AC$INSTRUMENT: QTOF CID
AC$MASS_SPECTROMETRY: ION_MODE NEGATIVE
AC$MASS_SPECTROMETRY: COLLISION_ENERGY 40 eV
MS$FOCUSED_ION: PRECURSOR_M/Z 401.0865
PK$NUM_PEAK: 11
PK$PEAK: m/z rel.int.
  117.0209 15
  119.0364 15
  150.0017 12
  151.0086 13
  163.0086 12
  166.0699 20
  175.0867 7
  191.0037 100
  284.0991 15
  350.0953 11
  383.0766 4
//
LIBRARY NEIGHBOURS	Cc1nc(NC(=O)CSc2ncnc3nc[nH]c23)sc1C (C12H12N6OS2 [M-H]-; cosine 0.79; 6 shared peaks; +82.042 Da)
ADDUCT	[M-H]-
NEUTRAL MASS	402.0933
CANDIDATE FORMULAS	C11H15ClF4N8O2 (-1.2 ppm), C17H18N6O2S2 (+1.3 ppm), C8H19ClF4N8O2S (-9.6 ppm); 220 CHNOPSFCl formulas within 10 ppm
FORMULA	C17H18N6O2S2
NEUTRAL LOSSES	H2O (water) to 383.0766
SMILES	CC1CCc2c(sc(NC(=O)CSc3ncnc4[nH]cnc34)c2C(N)=O)C1
